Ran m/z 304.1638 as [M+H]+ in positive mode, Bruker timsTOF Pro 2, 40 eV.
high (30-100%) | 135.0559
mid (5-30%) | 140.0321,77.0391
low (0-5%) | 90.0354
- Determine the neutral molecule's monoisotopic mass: 303.1558
- Possible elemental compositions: C14H20F3N3O (+2.2 ppm), C11H22ClN7O (-3.0 ppm), C12H25F3NO2P (-3.2 ppm); 22 CHNOPSFCl formulas within 10 ppm
- Best-fit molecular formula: C14H20F3N3O
- Deduce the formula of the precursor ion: C14H21F3N3O+
- Major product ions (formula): 140.0321 C4H5F3NO+, 135.0559 C7H7N2O+
- What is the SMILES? CN(CC(F)(F)F)C(=O)c1cc(C2CC2)n(C(C)(C)C)n1
